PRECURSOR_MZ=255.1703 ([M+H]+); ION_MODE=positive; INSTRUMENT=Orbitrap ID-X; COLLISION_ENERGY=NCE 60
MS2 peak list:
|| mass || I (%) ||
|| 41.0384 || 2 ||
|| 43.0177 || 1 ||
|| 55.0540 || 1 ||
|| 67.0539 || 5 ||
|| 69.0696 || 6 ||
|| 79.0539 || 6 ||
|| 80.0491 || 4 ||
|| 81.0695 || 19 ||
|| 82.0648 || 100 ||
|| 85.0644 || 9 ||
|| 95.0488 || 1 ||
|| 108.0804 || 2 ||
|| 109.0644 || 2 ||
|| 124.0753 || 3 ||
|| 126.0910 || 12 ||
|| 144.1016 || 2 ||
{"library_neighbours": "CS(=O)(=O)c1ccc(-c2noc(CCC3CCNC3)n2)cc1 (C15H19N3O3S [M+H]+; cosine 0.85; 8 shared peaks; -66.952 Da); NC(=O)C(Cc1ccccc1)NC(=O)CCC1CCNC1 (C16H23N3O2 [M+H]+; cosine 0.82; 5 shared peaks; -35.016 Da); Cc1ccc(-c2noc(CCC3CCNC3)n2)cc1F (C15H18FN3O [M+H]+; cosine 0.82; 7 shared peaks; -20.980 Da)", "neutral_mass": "254.1630", "formula": "C13H22N2O3", "precursor_ion": "C13H23N2O3+", "rdbe": "4", "smiles": "O=C(O)CCC1CCN(C(=O)NC2CCCC2)C1"}
